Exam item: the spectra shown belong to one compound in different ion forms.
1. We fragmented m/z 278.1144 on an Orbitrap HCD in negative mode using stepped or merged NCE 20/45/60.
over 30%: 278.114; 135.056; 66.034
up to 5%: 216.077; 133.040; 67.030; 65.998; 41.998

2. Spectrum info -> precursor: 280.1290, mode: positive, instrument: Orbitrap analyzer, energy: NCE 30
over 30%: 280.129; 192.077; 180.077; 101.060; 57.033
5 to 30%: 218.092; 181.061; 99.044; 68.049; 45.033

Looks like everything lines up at 279.1217 from 278.1144 as [M-H]-, 279.1217 from 280.1290 as [M+H]+ neutral.
1. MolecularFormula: C13H17N3O4
2. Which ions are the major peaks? from the [M-H]- precursor, 135.056 C7H7N2O-, 66.034 C4H4N-, 41.998 CNO-
3. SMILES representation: O=C(NCC1COCCO1)c1cc(=O)[nH]c(C2CC2)n1
